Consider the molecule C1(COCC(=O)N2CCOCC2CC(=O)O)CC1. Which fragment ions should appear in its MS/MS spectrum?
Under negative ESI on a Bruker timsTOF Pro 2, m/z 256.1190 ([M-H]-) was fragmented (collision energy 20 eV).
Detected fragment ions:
strong [> 30 %] at m/z 144.066, 212.129, 256.119.
medium [5–30 %] at m/z 129.055.
Collision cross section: 162.2
